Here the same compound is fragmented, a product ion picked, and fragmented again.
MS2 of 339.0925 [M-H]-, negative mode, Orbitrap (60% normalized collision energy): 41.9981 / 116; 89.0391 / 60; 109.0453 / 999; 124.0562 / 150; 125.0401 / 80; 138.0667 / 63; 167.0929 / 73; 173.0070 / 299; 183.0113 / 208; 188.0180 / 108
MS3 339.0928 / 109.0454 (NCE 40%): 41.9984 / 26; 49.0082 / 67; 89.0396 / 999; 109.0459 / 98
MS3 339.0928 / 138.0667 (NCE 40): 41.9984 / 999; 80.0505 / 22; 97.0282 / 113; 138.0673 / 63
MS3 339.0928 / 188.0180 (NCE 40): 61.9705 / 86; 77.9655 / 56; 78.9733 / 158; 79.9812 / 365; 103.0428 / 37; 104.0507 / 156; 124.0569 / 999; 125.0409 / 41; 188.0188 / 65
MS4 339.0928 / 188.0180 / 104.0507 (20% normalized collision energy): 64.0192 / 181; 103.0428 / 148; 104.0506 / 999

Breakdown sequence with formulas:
C14H16FN4O3S-, minus C7H10N4O3S gives C7H6F-
C14H16FN4O3S-, minus C8H8FNO2S gives C6H8N3O-
1. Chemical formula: C14H17FN4O3S
2. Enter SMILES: Cc1cc(F)cc(S(=O)(=O)N2CCCC(c3n[nH]c(=O)[nH]3)C2)c1
